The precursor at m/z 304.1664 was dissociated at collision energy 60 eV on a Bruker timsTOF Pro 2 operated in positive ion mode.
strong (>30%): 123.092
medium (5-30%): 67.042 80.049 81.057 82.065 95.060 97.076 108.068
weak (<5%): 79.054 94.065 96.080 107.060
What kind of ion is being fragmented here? [M+H]+. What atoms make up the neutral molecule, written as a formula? C16H21N3O3. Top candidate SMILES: Cc1n[nH]c(C)c1CCOC(=O)c1noc2c1CCCCC2.
